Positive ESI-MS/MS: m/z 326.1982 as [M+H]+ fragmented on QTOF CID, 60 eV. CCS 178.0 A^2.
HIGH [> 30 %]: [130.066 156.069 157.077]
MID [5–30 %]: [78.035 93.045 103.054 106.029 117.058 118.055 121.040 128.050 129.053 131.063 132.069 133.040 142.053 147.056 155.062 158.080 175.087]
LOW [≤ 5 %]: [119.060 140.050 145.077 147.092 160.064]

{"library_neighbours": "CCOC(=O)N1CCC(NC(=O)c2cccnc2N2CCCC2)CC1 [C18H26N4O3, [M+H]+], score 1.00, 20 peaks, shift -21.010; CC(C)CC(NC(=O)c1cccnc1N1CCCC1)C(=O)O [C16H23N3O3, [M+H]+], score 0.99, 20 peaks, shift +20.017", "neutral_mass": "325.1903", "formula": "C18H23N5O", "smiles": "Cc1cnn(C2CCN(C(=O)c3cccnc3N3CCCC3)C2)c1"}
